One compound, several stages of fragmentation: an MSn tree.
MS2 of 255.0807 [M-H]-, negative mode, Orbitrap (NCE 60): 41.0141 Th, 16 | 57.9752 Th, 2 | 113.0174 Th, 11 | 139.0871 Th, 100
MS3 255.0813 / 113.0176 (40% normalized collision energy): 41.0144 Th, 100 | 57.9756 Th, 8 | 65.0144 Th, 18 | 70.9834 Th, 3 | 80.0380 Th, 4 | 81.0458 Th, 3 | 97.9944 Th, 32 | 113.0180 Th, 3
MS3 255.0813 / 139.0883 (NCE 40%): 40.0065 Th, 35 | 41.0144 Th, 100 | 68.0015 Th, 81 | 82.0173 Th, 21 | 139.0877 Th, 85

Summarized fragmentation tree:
C11H15N2O3S-, minus C7H10O3 gives C4H5N2S-
Formula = C11H16N2O3S
Smiles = CC(C)(C)CC(=O)Nc1nc(CC(=O)O)cs1
